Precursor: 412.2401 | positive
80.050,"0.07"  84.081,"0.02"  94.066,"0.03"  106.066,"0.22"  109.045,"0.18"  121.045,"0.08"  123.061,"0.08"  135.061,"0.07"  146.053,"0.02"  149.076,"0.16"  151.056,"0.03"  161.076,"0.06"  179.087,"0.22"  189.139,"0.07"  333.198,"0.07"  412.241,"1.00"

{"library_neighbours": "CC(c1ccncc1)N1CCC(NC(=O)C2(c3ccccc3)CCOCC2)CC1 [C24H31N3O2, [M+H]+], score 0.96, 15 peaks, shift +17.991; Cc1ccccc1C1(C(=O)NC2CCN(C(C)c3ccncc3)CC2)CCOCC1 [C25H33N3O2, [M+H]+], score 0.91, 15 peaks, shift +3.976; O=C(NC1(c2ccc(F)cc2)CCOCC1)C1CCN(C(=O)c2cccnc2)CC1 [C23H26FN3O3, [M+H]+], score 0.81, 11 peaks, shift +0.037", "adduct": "[M+H]+", "candidate_formulas": "C18H36Cl2FN5 (-0.9 ppm), C24H30FN3O2 (+1.5 ppm), C18H32F3N3O4 (-4.1 ppm), C19H36F2NO4P (-5.3 ppm), C21H31F6N (-7.9 ppm); 57 CHNOPSFCl formulas within 10 ppm", "formula": "C24H30FN3O2", "fragments": "179.087 C11H12FO+; 109.045 C7H6F+; 106.066 C7H8N+", "diagnostic_ions": "109.045 = fluorobenzyl", "name": "4-(4-fluorophenyl)-N-{1-[1-(pyridin-4-yl)ethyl]piperidin-4-yl}oxane-4-carboxamide", "smiles": "CC(c1ccncc1)N1CCC(NC(=O)C2(c3ccc(F)cc3)CCOCC2)CC1", "instrument": "Bruker timsTOF Pro 2", "collision_energy": "20/40/60 eV combined", "ccs": "200.5"}
